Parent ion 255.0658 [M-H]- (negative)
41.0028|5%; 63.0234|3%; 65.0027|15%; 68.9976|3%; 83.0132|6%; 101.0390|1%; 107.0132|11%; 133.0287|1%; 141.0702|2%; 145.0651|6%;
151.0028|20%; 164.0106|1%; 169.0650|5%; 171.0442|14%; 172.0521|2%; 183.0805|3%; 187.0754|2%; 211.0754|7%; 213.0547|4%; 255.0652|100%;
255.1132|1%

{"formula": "C15H12O4", "groups": "ketone, phenol, benzene ring", "smiles": "O=C(C=Cc1ccccc1)c1c(O)cc(O)cc1O", "name": "Pinocembrin chalcone", "reported_from": "Populus szechuanica, Populus laurifolia, Piper lanceifolium, among others", "instrument": "Orbitrap ID-X", "collision_energy": "merged NCE 20/45/60"}
